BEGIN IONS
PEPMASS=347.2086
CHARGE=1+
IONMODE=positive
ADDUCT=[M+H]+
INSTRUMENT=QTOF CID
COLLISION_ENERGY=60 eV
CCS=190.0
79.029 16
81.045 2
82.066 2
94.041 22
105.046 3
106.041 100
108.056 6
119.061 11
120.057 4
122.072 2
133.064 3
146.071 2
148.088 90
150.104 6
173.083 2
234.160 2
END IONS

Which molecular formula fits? C18H26N4O3. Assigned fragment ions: 148.088 C8H10N3+; 106.041 C5H4N3+; 94.041 C4H4N3+. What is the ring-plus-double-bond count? 8. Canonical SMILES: CC1CN(C(=O)c2ccnc(N3CCCC3)n2)CC2(CCOCC2)O1.
